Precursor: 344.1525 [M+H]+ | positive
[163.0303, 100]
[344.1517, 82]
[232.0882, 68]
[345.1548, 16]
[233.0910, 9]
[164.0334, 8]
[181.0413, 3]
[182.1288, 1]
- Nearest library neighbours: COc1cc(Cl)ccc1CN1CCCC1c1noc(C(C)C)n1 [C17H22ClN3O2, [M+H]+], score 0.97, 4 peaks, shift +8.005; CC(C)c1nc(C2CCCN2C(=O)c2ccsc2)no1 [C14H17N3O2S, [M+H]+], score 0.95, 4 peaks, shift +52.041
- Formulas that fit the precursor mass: C11H26ClN5O3S (+2.1 ppm), C17H18FN5O2 (+2.2 ppm), C9H22FN7O4S (+4.1 ppm), C20H25NS2 (+6.9 ppm), C12H25NO10 (-7.6 ppm); 50 CHNOPSFCl formulas within 10 ppm
- Which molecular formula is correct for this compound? C17H18FN5O2
- Which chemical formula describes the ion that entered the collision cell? C17H19FN5O2+
- Please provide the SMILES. CC(C)c1nc(C2CCCN2C(=O)c2cc(F)cc3[nH]cnc23)no1
- Instrument: Bruker timsTOF Pro 2
- Energy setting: 20 eV
- CCS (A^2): 181.9
